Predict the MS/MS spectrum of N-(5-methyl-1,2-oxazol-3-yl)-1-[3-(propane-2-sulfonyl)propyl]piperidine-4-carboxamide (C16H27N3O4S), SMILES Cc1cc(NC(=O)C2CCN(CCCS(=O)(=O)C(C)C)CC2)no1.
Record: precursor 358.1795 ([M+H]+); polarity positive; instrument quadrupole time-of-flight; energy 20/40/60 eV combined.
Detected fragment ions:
peaks = {
    96.081: 81,
    107.017: 264,
    124.113: 145,
    152.108: 81,
    222.124: 215,
    260.132: 254,
    316.133: 52,
    358.181: 999
}
